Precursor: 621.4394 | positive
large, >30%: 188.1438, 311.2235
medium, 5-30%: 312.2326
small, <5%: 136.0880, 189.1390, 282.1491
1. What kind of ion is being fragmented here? [2M+H]+
2. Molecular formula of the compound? C19H26N4
3. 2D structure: CCc1ccc(C2CCN(Cc3nnc4n3CCCC4)C2)cc1
4. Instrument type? Bruker timsTOF Pro 2
5. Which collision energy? 40 eV
6. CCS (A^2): 261.0
